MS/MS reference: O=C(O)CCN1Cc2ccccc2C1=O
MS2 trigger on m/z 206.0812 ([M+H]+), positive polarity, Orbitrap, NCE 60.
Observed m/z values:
pico m/z 146.0596, int. 100 C9H8NO+
pico m/z 91.0538, int. 71 C7H7+
pico m/z 119.0487, int. 18 C8H7O+
pico m/z 118.0647, int. 9 C8H8N+
pico m/z 109.0644, int. 7
pico m/z 55.0176, int. 6 C3H3O+
pico m/z 117.0569, int. 5 C8H7N+
pico m/z 134.0596, int. 4 C8H8NO+
